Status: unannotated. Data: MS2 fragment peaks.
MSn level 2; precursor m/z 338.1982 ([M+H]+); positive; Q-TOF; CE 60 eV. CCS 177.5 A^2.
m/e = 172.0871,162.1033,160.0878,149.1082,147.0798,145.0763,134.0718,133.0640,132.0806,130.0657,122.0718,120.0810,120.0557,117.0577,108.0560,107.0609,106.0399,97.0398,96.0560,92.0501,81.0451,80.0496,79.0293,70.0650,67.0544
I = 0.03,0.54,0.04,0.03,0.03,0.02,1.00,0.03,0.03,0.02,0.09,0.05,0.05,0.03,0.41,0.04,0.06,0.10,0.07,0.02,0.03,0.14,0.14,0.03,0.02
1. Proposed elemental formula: C19H23N5O
2. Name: 2-{3-[2-(pyridin-2-yl)pyrrolidine-1-carbonyl]piperidin-1-yl}pyrimidine
3. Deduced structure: O=C(C1CCCN(c2ncccn2)C1)N1CCCC1c1ccccn1
